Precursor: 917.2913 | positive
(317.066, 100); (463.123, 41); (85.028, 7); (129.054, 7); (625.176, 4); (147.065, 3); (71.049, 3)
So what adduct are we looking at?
[M+H]+
neutral_monoisotopic_mass:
916.2849
Molecular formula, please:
C40H52O24
Which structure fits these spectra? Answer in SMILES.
O(C1OC(C)C(O)C(O)C1O)C1C(Oc2c(-c3ccc(O)cc3)oc3cc(OC4OC(C)C(O)C(O)C4O)c(OC)c(O)c3c2=O)OC(COC2OC(C)C(O)C(O)C2O)C(O)C1O
Instrument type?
Orbitrap ID-X
Collision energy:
20% (normalized)
